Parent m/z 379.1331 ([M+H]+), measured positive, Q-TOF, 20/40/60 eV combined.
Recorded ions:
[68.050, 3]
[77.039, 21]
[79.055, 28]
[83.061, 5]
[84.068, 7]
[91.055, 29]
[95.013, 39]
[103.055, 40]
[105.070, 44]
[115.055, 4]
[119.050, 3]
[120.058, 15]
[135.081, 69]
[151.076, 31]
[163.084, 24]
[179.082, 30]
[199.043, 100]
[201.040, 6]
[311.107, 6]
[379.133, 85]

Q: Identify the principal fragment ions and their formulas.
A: 199.043 C9H11O3S+, 179.082 C9H11N2O2+, 151.076 C9H11O2+, 135.081 C9H11O+, 105.070 C8H9+, 103.055 C8H7+, 95.013 C5H3O2+, 91.055 C7H7+
Q: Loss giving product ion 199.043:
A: C9H12N2O2
Q: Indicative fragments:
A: 91.055 = benzyl/tropylium, 77.039 = phenyl
Q: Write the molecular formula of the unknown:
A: C18H22N2O5S
Q: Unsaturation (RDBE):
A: 9
Q: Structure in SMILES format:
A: CCc1cc(S(=O)(=O)N2CCN(C(=O)c3ccco3)CC2)ccc1OC
